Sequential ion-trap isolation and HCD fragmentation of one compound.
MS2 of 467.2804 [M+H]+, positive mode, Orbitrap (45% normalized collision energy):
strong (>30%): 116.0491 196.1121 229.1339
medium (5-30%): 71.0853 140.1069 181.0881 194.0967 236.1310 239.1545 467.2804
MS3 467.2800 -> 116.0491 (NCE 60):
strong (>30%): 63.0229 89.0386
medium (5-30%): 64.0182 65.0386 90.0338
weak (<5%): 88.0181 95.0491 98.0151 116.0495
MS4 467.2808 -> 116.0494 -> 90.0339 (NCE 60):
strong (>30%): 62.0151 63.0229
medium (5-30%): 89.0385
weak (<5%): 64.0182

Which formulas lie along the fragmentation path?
C30H35N4O+ -(C22H29N3O)-> C8H6N+ -(C2H2)-> C6H4N+
Which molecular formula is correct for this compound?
C30H34N4O
Structural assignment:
C(=O)(CCCCCN1CCN(c2ccccc2-c2ccccc2)CC1)NCc1ccc(C#N)cc1
